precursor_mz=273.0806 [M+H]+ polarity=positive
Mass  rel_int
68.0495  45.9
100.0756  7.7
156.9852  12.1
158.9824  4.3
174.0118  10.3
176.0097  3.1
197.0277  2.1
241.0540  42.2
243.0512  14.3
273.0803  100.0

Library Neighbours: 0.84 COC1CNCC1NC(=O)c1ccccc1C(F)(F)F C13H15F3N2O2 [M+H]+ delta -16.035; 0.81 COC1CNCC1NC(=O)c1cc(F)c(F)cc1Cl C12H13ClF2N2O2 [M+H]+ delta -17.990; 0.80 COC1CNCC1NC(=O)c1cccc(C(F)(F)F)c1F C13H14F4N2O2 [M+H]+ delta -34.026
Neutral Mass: 272.0728
Candidate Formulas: C9H17FO6S (+1.2 ppm), C12H14ClFN2O2 (+2.0 ppm), C9H15ClF2N2O3 (-2.2 ppm), C11H14FN2O3P (+2.6 ppm); 32 CHNOPSFCl formulas within 10 ppm
Formula: C12H14ClFN2O2
Precursor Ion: C12H15ClFN2O2+
Fragments: 241.0540 C11H11ClFN2O+; 156.9852 C7H3ClFO+; 68.0495 C4H6N+
Groups: amide, methoxy, secondary amine, benzene ring, pyrrolidine, aryl fluoride, aryl chloride
Smiles: COC1CNCC1NC(=O)c1ccc(Cl)c(F)c1
Instrument: Bruker timsTOF Pro 2
Collision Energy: 20 eV
Ccs: 162.6
